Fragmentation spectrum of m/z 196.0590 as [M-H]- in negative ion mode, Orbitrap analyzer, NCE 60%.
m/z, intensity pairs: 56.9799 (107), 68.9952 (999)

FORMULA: C7H10F3NO2
FRAGMENTS: 68.9952 CF3-
GROUPS: carboxylic acid; tertiary amine; pyrrolidine; trifluoromethyl
SMILES: FC(F)(F)CN1CCC(C(=O)O)C1
